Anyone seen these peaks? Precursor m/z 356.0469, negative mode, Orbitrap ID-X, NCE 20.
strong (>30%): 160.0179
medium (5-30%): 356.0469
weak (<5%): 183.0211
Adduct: [M-H]-
Neutral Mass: 357.0550
Candidate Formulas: C14H9FN7O2P (+0.7 ppm), C23H7N3O2 (+1.0 ppm), C14H16ClN3O4S (-2.3 ppm), C7H12F5N5O4S (+3.3 ppm), C14H22Cl2FNS2 (-3.6 ppm); 70 CHNOPSFCl formulas within 5 ppm
Formula: C14H16ClN3O4S
Precursor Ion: C14H15ClN3O4S-
Smiles: Cn1cc(S(=O)(=O)NCC(Cc2cccc(Cl)c2)C(=O)O)cn1
